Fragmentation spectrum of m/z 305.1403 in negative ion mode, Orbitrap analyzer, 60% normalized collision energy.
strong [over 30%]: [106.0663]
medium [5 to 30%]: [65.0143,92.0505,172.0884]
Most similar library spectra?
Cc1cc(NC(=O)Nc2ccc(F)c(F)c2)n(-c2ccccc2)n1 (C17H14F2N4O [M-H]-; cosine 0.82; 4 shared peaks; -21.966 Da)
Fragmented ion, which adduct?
[M-H]-
Candidate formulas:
C18H26S2 (-0.1 ppm), C18H18N4O (-1.6 ppm), C11H15FN10 (+3.5 ppm), C15H27FOS2 (-3.8 ppm); 13 CHNOPSFCl formulas within 5 ppm
Formula:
C18H18N4O
Product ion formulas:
172.0884 C10H10N3-; 106.0663 C7H8N-; 92.0505 C6H6N-
Rings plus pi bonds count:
12
Functional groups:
urea, benzene ring, pyrazole
Proposed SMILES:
N(C(=O)Nc1ccc(C)cc1)c1cc(C)nn1-c1ccccc1
